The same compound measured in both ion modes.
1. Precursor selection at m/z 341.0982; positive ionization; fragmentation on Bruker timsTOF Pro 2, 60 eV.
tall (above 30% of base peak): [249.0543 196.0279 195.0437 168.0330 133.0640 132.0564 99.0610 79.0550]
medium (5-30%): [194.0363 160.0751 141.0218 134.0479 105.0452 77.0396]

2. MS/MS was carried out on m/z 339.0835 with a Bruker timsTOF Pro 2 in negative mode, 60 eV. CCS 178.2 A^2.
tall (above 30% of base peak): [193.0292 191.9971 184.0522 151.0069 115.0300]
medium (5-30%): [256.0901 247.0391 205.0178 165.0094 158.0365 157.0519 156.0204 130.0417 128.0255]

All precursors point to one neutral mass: 340.0909 from 341.0982 as [M+H]+; 340.0908 from 339.0835 as [M-H]-.
Question: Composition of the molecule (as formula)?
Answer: C15H15ClF2N4O
Question: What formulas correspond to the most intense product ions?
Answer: from the [M-H]- precursor, 247.0391 C11H8ClN4O-; 193.0292 C8H6ClN4-; 184.0522 C10H6N3O-; 157.0519 C8H5N4-
Question: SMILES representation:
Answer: O=C(Nc1ccc(-n2cncn2)c(Cl)c1)C1CCC(F)(F)CC1
Question: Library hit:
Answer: N-[3-chloro-4-(1H-1,2,4-triazol-1-yl)phenyl]-4,4-difluorocyclohexane-1-carboxamide
